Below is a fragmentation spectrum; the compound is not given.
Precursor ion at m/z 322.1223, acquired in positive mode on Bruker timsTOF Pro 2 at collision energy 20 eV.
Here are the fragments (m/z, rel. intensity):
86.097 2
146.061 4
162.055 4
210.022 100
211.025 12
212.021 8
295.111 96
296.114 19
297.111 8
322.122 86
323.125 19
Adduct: [M+H]+
Neutral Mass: 321.1147
Precursor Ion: C15H20N3O3S+
Fragments: 295.111 C14H19N2O3S+; 210.022 C9H8NO3S+; 146.061 C9H8NO+
Neutral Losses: CHN (hydrogen cyanide) to 295.111
Formula: C15H19N3O3S
Rdbe: 8
Groups: lactam, nitrile, sulfonamide, benzene ring
Smiles: CC(C)(C)C(C#N)NS(=O)(=O)c1ccc2c(c1)CCC(=O)N2
Name: N-(1-cyano-2,2-dimethylpropyl)-2-oxo-1,2,3,4-tetrahydroquinoline-6-sulfonamide
